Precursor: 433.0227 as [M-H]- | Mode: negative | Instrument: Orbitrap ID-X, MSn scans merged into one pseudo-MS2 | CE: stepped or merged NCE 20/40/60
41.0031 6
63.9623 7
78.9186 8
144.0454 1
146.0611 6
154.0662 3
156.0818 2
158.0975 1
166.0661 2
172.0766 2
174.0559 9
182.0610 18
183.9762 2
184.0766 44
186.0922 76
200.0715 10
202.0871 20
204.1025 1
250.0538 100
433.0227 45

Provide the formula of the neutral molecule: C19H19BrN2O3S. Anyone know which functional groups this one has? lactam, aniline nitrogen, sulfonamide, benzene ring, aryl bromide. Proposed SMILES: c1c(Br)ccc(NS(=O)(=O)c2cc3c4c(c2)CCC(=O)N4CCC3)c1C.
